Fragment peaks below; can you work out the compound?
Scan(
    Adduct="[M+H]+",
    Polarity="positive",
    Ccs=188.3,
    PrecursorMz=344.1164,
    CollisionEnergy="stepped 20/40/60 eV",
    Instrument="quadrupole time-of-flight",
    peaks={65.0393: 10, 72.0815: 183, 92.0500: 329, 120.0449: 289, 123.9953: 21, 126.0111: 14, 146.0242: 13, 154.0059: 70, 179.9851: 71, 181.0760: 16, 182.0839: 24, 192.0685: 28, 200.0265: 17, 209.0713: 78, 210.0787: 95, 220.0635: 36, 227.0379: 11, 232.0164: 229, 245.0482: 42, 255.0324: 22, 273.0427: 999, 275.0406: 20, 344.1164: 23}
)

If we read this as [M+H]+, the neutral should be 344.1164 - 1.0073 = 343.1091 Da.
formula_candidates=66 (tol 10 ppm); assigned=C18H18ClN3O2; error=+1.1 ppm; rdbe=11
Main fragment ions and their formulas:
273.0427 C14H10ClN2O2+, loss of pyrrolidine (C4H9N)
232.0164 C12H7ClNO2+, loss of C6H12N2
209.0713 C13H9N2O+, loss of C5H10ClNO
179.9851 C8H3ClNO2+, loss of C10H16N2
120.0449 C7H6NO+, loss of C11H13ClN2O
92.0500 C6H6N+, loss of C12H13ClN2O2
72.0815 C4H10N+, loss of C14H9ClN2O2
Substructures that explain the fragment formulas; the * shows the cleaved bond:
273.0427 *C(=O)c1ccc(Cl)cc1NC(=O)c1cccnc1C
209.0713 *c1ccc(*)c(NC(=O)c2cccnc2C)c1
179.9851 *C(=O)Nc1cc(Cl)ccc1C(*)=O
120.0449 *C(=O)c1cccnc1C
Compound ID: N-[5-chloro-2-(pyrrolidine-1-carbonyl)phenyl]-2-methylpyridine-3-carboxamide; molecular formula C18H18ClN3O2; SMILES Cc1ncccc1C(=O)Nc1cc(Cl)ccc1C(=O)N1CCCC1
